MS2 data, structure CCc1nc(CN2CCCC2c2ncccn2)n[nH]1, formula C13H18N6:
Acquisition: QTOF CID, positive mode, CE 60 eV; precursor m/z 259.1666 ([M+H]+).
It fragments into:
m/z	70.0656	81.0453	82.0656	107.0608	110.0716	118.0530	131.0609	133.0764
Rel. Int.	0.173	0.501	0.357	0.243	0.327	1.000	0.330	0.524
